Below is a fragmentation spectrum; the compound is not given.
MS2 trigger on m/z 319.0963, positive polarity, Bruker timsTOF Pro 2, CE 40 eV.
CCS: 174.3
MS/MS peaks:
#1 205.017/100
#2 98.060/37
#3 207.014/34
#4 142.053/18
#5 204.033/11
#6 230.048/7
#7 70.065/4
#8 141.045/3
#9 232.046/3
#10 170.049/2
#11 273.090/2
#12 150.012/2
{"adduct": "[M+H]+", "formula": "C15H15ClN4O2", "smiles": "c1cn(-c2ccccc2Cl)nc1C(=O)NC1CCN(C)C1=O", "name": "1-(2-chlorophenyl)-N-(1-methyl-2-oxopyrrolidin-3-yl)-1H-pyrazole-3-carboxamide"}
